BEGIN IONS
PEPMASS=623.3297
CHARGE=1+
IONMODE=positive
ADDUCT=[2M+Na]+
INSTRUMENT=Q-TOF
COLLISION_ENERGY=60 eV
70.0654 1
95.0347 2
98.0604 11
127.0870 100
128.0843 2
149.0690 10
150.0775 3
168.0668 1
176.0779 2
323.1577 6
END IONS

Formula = C15H20N6O
Precursor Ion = C30H40N12NaO2+
Fragments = 323.1577 C15H20N6NaO+, 149.0690 C6H10N2NaO+, 127.0870 C6H11N2O+, 98.0604 C5H8NO+
Smiles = NC(=O)C1CCN(Cc2nnnn2-c2c(C)cccc2C)C1
